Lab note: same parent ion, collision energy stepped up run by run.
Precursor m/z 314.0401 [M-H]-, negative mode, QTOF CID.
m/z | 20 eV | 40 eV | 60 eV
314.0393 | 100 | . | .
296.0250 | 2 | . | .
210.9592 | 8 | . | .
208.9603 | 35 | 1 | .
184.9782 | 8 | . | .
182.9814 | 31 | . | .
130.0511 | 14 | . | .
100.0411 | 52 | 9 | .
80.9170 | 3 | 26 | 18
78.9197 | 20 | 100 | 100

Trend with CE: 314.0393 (C13H17BrNO3-) dominant early, 78.9197 (Br-) dominant late.
fragments: 208.9603 C9H6BrO-; 182.9814 C8H8Br-; 130.0511 C5H8NO3-; 100.0411 C4H6NO2-; 78.9197 Br-
formula: C13H18BrNO3
smiles: Cc1cc(Br)ccc1CC(=O)NC(C)(CO)CO
